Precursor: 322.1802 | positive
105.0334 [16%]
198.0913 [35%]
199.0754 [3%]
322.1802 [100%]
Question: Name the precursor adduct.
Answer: [M+H]+
Question: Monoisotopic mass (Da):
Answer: 321.1729
Question: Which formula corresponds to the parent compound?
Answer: C21H23NO2
Question: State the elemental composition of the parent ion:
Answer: C21H24NO2+
Question: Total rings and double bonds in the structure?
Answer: 11
Question: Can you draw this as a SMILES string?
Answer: O=C(CCC1CCCC1)Nc1ccc(C(=O)c2ccccc2)cc1
Question: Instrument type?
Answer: Orbitrap ID-X
Question: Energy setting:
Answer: NCE 20
